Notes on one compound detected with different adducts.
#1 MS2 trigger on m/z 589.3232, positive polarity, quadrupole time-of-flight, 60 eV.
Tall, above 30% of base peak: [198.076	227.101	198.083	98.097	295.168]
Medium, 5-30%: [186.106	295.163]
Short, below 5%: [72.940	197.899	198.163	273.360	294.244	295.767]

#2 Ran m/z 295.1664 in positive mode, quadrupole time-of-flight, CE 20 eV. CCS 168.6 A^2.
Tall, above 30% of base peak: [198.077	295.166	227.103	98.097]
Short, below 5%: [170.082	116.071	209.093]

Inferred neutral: 294.1580 from 589.3232 as [2M+H]+, 294.1591 from 295.1664 as [M+H]+
Q: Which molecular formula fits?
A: C15H22N2O4
Q: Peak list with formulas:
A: from the [2M+H]+ precursor, 227.101 C10H15N2O4+; 198.076 C9H12NO4+; 98.097 C6H12N+
Q: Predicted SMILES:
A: O=C(O)C1CCN(C(=O)C2CC(=O)N(C3CCCC3)C2)C1
